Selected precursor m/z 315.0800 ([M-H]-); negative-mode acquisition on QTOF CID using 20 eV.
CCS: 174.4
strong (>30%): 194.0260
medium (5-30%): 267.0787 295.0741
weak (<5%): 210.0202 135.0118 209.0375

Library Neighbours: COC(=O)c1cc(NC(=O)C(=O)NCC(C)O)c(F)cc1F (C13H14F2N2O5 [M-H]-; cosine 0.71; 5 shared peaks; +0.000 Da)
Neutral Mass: 316.0871
Formula: C13H14F2N2O5
Precursor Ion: C13H13F2N2O5-
Smiles: COC(=O)c1cc(NC(=O)C(=O)NCCCO)c(F)cc1F
